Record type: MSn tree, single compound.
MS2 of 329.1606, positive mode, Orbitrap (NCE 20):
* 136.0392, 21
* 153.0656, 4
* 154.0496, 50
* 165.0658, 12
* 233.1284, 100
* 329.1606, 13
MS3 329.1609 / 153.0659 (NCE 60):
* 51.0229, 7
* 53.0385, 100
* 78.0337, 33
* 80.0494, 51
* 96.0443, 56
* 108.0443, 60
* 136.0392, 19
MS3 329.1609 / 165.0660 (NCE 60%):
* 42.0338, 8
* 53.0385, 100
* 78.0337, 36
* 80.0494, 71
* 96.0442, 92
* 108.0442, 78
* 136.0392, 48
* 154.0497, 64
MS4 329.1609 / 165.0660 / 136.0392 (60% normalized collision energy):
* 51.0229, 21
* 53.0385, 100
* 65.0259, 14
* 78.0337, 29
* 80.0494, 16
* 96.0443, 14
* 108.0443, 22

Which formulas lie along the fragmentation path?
C17H21N4O3+, minus C10H12N2O gives C7H9N2O2+
C17H21N4O3+, minus C9H12N2O gives C8H9N2O2+, minus CH3N gives C7H6NO2+
Adduct: [M+H]+
Formula: C17H20N4O3
Smiles: Cn1cccc(C(=O)N2CCC(COc3ncccn3)CC2)c1=O
